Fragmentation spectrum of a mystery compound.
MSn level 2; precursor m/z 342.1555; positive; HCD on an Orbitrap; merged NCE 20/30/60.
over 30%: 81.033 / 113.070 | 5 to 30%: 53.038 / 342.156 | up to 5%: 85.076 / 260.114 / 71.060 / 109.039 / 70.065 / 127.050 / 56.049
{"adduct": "[M+H]+", "formula": "C17H19N5O3", "smiles": "Cn1ccc(-c2cc(C(=O)N3CCN(Cc4ccco4)CC3)no2)n1"}
